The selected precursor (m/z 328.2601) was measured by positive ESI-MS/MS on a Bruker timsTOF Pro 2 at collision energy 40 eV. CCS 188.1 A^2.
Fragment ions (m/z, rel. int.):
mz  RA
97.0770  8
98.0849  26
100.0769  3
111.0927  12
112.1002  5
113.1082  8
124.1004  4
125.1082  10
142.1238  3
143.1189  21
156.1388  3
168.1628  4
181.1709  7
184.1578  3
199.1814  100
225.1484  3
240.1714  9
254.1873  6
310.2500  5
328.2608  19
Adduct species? [M+H]+
Formula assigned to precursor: C17H34N3O3+
Loss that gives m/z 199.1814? C6H11NO2
Assigned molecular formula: C17H33N3O3
Tentative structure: CC(C)(C)C(O)CN1CCN(CC(=O)NC2CCOCC2)CC1
